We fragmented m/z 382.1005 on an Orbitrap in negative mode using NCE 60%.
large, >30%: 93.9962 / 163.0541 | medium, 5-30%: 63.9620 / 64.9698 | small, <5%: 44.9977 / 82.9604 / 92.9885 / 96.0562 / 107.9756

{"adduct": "[M+HCOO]-", "formula": "C11H17F2N5O3S", "smiles": "n1cc(NC(=O)N2CCC(S(=O)(=O)NC)C2)c(C(F)F)n1C", "name": "N-[5-(difluoromethyl)-1-methyl-1H-pyrazol-4-yl]-3-(methylsulfamoyl)pyrrolidine-1-carboxamide"}
